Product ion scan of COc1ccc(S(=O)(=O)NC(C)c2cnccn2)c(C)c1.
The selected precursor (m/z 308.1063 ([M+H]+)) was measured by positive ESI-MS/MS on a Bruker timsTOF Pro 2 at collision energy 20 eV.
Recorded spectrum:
S (> 30 %) at m/z 107.061 121.065 185.027.
M (5–30 %) at m/z 137.060 202.053 308.107.
W (≤ 5 %) at m/z 187.022 290.097.
Ion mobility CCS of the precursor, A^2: 168.6
